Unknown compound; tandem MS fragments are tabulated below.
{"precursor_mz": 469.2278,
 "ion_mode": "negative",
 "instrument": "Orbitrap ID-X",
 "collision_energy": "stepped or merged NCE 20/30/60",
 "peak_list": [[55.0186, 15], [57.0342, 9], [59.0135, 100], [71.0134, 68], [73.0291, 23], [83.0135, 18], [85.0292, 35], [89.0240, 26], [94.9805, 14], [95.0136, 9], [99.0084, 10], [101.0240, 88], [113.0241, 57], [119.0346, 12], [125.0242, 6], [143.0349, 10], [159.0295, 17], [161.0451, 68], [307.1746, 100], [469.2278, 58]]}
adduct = [M-H]-
neutral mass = 470.2363
precursor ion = C20H37O12-
fragments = 307.1746 C14H27O7-; 101.0240 C4H5O3-; 59.0135 C2H3O2-
neutral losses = C6H10O5 (an anhydrohexose) to 307.1746
diagnostic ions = 113.0241 = hexuronic-acid or hexose ring fragment; 59.0135 = acetate or sugar cross-ring ion
formula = C20H38O12
rdbe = 2
class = Fatty acyl glycosides
groups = alcohol; glycoside
smiles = CC(C)CCC(O)CCOC1OC(CO)C(O)C(O)C1OC1OC(CO)C(O)C(O)C1O
